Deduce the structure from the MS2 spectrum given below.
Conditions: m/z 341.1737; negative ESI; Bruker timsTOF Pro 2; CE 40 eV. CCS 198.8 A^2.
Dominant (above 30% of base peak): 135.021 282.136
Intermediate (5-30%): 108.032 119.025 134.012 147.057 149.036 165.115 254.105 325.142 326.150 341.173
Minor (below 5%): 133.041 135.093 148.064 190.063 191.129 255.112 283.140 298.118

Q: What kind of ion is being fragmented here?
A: [M-H]-
Q: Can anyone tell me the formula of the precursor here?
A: C17H21N6O2-
Q: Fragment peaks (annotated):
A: 326.150 C16H18N6O2-; 282.136 C15H16N5O-; 165.115 C8H13N4-; 147.057 C8H7N2O-; 135.021 C6H3N2O2-
Q: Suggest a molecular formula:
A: C17H22N6O2
Q: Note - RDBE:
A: 10
Q: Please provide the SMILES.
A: COc1ccc(NC(=O)N2CCC(c3nnc4n3CCC4)CC2)cn1
